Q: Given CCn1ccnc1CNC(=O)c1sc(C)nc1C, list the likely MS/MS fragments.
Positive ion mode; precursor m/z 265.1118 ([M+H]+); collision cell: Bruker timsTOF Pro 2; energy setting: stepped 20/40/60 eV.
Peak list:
70.996; 11
81.046; 27 C4H5N2+
97.077; 5 C5H9N2+
109.077; 100 C6H9N2+
112.022; 47 C5H6NS+
140.017; 67 C6H6NOS+
152.082; 3 C7H10N3O+
265.112; 64 C12H17N4OS+
